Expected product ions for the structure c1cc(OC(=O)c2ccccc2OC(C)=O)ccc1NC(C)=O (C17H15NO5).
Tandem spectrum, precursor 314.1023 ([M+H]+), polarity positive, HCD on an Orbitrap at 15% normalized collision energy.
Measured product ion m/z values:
121.0284 999 C7H5O2+
135.0805 30
152.0706 269 C8H10NO2+
155.0490 21
163.0390 73 C9H7O3+
272.0919 198 C15H14NO4+
314.1035 24 C17H16NO5+
